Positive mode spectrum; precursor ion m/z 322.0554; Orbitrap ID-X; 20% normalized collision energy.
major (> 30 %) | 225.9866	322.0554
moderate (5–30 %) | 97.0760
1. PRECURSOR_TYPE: [M+H]+
2. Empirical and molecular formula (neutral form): C14H16BrN3O
3. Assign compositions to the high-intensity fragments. 225.9866 C9H9BrNO+; 97.0760 C5H9N2+
4. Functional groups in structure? amide; benzene ring; pyrazole; aryl bromide
5. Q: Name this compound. 3-bromo-N-[2-(3,5-dimethyl-1H-pyrazol-1-yl)ethyl]benzamide
6. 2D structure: Cc1cc(C)n(CCNC(=O)c2cccc(Br)c2)n1
